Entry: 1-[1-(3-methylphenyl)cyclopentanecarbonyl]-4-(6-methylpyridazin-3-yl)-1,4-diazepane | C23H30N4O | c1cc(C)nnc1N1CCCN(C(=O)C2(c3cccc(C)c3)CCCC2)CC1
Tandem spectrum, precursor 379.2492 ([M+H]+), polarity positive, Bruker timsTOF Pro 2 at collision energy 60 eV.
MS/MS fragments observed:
strong (>30%): 105.070
medium (5-30%): 122.072 150.104 159.118
weak (<5%): 79.055 103.055 136.088 193.146
